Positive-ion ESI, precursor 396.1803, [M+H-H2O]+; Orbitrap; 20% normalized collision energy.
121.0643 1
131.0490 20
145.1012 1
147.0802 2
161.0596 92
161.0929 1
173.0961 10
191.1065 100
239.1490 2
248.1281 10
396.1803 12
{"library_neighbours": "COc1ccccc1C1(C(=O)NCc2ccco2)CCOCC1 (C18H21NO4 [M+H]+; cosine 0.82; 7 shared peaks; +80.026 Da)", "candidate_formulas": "C23H27NO6 (-0.6 ppm), C18H28ClN5O4 (+1.5 ppm), C15H30F2N5O2PS (+2.4 ppm), C16H29F6NO2S (+3.1 ppm), C16H25ClFN9O (-4.5 ppm); 47 CHNOPSFCl formulas within 5 ppm", "formula": "C23H27NO6", "smiles": "COc1ccccc1C1(C(=O)NCCC(O)c2ccc3c(c2)OCO3)CCOCC1"}
